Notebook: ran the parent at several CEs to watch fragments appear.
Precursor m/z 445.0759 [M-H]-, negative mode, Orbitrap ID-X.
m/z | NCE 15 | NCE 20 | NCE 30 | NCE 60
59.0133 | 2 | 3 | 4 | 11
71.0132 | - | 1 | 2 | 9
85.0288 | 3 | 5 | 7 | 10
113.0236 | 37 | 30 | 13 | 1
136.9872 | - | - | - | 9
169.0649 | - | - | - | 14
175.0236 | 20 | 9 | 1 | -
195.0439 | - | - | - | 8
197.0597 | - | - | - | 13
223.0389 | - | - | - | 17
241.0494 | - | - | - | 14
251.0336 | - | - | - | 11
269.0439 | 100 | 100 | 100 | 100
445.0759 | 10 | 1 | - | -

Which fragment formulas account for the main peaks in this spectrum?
269.0439 C15H9O5-, 251.0336 C15H7O4-, 241.0494 C14H9O4-, 223.0389 C14H7O3-, 175.0236 C6H7O6-, 113.0236 C5H5O3-, 85.0288 C4H5O2-, 59.0133 C2H3O2-
Which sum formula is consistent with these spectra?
C21H18O11
Is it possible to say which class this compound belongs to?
Flavonoids / Flavonoid glycosides
Candidate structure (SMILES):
O=C(O)C1OC(Oc2cc3oc(-c4ccccc4)cc(=O)c3c(O)c2O)C(O)C(O)C1O
Chemical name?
Baicalin
